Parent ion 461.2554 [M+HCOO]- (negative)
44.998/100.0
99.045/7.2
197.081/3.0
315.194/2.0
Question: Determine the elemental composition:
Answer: C25H36O5
Question: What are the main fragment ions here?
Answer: 99.045 C5H7O2-, 44.998 CHO2-
Question: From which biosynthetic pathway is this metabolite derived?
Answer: Terpenoids > Sesquiterpenoids > Bisabolane sesquiterpenoids
Question: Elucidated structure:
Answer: CC(C)=CCCC1(C)C=CC(OC(=O)C=C(C)C)C(C)(O)C=CC(=O)C(CO)=CC1
Question: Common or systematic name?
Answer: vibsanin B
Question: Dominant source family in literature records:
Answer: Adoxaceae
Question: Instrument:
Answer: Orbitrap ID-X
Question: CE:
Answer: NCE 20%
